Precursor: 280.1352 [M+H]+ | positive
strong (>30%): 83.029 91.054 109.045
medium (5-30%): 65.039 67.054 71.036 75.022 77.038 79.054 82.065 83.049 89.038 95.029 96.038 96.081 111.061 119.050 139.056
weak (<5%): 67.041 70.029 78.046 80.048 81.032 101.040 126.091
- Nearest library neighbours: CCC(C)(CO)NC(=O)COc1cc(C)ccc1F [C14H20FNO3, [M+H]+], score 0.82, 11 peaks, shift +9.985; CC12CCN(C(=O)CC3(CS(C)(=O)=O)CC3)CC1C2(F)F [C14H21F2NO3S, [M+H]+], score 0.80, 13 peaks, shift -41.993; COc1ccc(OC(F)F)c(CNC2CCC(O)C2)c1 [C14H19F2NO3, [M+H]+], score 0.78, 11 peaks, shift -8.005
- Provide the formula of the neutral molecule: C15H18FNO3
- Determine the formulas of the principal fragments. 109.045 C7H6F+; 95.029 C6H4F+; 91.054 C7H7+; 83.029 C5H4F+; 71.036 C3H5NO+
- Groups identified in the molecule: amide, benzene ring, aryl fluoride
- Structure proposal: Cc1ccc(F)c(OCC(=O)N2CC3(CCOC3)C2)c1
- Which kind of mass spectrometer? Bruker timsTOF Pro 2
- CE: 60 eV
- CCS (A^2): 167.2
